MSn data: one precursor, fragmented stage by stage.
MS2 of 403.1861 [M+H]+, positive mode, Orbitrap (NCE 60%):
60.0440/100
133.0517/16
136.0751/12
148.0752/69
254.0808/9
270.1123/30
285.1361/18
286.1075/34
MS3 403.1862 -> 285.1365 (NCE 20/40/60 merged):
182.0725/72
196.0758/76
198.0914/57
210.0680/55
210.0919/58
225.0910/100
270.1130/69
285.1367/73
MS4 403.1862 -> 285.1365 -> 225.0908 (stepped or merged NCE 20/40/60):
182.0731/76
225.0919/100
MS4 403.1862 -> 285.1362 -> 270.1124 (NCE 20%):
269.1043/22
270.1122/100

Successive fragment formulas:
C21H27N2O6+ -(C4H8NO3)-> C17H19NO3+ -(CH3)-> C16H16NO3+
Question: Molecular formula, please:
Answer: C21H26N2O6
Question: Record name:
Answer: Ombrabulin
Question: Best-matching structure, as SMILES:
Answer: COc1ccc(C=Cc2cc(OC)c(OC)c(OC)c2)cc1NC(=O)C(N)CO
